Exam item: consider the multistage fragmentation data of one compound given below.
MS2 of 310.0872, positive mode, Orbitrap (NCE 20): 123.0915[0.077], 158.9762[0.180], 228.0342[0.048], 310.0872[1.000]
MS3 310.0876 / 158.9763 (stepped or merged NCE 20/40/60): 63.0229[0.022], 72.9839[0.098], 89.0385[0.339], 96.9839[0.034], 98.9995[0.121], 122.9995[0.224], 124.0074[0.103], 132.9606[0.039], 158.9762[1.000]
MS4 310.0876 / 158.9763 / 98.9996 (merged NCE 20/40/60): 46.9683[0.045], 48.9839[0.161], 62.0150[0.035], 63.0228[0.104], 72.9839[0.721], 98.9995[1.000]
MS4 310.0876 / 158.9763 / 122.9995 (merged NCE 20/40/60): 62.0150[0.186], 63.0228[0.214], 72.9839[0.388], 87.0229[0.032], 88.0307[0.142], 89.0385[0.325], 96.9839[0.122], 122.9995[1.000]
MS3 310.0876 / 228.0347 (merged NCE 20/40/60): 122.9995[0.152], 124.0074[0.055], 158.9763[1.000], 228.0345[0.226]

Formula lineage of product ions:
C15H18Cl2N3+, minus C8H13N3 gives C7H5Cl2+, minus C2HCl gives C5H4Cl+
C15H18Cl2N3+, minus C8H13N3 gives C7H5Cl2+, minus ClH gives C7H4Cl+
C15H18Cl2N3+, minus C4H6N2 gives C11H12Cl2N+
Which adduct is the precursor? [M+H]+. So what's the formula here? C15H17Cl2N3. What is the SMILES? Cc1nccn1CC1CN(Cc2ccc(Cl)cc2Cl)C1.
